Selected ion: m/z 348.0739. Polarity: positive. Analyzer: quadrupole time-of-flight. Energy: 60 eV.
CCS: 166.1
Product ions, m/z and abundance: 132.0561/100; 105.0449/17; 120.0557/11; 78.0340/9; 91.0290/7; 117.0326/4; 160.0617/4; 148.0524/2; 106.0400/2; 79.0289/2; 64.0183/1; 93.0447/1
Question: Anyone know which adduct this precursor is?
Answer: [M+H]+
Question: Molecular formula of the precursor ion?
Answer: C12H13F3N5O2S+
Question: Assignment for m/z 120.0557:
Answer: C6H6N3+
Question: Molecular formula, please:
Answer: C12H12F3N5O2S
Question: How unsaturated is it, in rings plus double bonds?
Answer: 8
Question: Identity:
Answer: N-(2-cyanoethyl)-1-methyl-N-(2,2,2-trifluoroethyl)-1H-pyrazolo[3,4-b]pyridine-5-sulfonamide
Question: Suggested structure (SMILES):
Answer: S(=O)(=O)(c1cnc2c(cnn2C)c1)N(CCC#N)CC(F)(F)F
